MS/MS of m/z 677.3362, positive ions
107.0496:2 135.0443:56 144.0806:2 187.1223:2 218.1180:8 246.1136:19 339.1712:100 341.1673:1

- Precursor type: [2M+H]+
- Neutral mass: 338.1630
- What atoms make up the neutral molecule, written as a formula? C20H22N2O3
- Assign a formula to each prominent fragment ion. 339.1712 C20H23N2O3+, 246.1136 C14H16NO3+, 135.0443 C8H7O2+
- Are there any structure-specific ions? 135.0443 = methylenedioxybenzyl or methoxybenzoyl
- Contained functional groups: amide, methoxy, benzene ring, piperidine
- Can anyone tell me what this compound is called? 1-(3-methoxybenzoyl)-N-phenylpiperidine-4-carboxamide
- Predicted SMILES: COc1cccc(C(=O)N2CCC(C(=O)Nc3ccccc3)CC2)c1
- Instrument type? Bruker timsTOF Pro 2
- Energy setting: stepped 20/40/60 eV
- CCS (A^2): 274.1
